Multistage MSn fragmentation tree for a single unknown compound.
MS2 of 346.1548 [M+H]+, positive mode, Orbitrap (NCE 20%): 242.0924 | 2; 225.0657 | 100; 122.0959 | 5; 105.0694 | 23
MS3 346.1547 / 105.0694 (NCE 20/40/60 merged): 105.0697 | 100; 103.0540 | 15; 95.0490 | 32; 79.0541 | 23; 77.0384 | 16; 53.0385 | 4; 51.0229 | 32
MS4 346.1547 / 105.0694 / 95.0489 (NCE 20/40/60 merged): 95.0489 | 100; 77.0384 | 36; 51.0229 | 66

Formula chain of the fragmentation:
C21H20N3O2+, minus C13H11N3O2 gives C8H9+
MolecularFormula:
C21H19N3O2
Annotated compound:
N-(2-{[(1-phenylethyl)amino]carbonyl}phenyl)nicotinamide
Top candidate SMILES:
CC(NC(=O)c1ccccc1NC(=O)c1cccnc1)c1ccccc1
